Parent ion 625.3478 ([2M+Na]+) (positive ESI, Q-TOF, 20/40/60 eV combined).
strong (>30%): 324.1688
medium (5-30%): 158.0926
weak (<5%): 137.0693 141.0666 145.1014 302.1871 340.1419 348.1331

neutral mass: 301.1790
formula: C17H23N3O2
precursor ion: C34H46N6NaO4+
smiles: CC(NC(=O)N1CCC(C(N)=O)C1)c1ccc2c(c1)CCC2
